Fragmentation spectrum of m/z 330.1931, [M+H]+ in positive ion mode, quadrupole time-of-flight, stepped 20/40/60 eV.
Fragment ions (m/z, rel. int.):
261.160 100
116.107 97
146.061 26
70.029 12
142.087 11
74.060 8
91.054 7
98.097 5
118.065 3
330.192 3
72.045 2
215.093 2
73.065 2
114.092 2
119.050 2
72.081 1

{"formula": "C17H23N5O2", "smiles": "CCC1CN(C(=O)NCc2ccc(Cn3cncn3)cc2)CCO1", "name": "2-ethyl-N-({4-[(1H-1,2,4-triazol-1-yl)methyl]phenyl}methyl)morpholine-4-carboxamide"}
